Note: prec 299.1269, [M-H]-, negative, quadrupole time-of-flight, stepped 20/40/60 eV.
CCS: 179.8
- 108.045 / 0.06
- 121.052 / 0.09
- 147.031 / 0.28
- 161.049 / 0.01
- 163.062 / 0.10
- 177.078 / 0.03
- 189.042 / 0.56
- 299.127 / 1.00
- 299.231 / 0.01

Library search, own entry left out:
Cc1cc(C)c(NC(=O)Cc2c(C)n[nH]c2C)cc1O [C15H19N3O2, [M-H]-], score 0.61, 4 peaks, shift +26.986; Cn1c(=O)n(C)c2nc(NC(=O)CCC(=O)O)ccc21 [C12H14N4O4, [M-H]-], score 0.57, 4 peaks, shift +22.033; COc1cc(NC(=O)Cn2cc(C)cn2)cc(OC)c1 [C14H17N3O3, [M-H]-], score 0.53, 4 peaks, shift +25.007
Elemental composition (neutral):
C14H16N6O2
Substructure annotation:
amide; furan; pyrazole
2D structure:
C(=O)(Nc1nnc(-c2ccc(C)o2)[nH]1)c1c(C)nn(C)c1C
What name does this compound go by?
1,3,5-trimethyl-N-[5-(5-methylfuran-2-yl)-4H-1,2,4-triazol-3-yl]-1H-pyrazole-4-carboxamide
